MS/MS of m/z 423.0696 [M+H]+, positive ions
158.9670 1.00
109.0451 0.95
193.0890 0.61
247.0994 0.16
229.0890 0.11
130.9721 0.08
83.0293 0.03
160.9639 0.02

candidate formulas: C18H16ClFN4O3S (+1.8 ppm), C14H15ClF3N6O2P (-2.7 ppm), C14H6F4N10O2 (+2.8 ppm), C17H5F3N10O (+5.5 ppm), C19H6F4N8 (-6.7 ppm); 301 CHNOPSFCl formulas within 10 ppm
formula: C18H16ClFN4O3S
smiles: O=C(CCS(=O)(=O)c1ccc(Cl)cc1)Nc1ncn(Cc2cccc(F)c2)n1
name: 3-(4-chlorobenzenesulfonyl)-N-{1-[(3-fluorophenyl)methyl]-1H-1,2,4-triazol-3-yl}propanamide
instrument: Bruker timsTOF Pro 2
collision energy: 40 eV
ccs: 202.6
